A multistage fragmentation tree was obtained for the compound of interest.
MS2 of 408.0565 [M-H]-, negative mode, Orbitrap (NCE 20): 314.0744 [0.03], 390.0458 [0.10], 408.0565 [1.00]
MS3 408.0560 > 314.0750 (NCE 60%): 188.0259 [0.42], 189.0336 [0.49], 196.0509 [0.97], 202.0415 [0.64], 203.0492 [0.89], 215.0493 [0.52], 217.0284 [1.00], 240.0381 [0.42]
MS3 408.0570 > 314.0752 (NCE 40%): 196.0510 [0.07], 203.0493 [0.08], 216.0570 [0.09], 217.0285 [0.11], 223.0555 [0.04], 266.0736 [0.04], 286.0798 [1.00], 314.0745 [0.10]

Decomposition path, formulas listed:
C14H14F3N3O6P- -(CH3O3P)-> C13H11F3N3O3-
C14H14F3N3O6P- -(CH3O3P)-> C13H11F3N3O3-
1. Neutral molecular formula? C14H15F3N3O6P
2. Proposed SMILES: c1c(C(F)(F)F)c(N2CCOCC2)cc2c1[nH]c(=O)c(=O)n2CP(=O)(O)O
3. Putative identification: Fanapanel
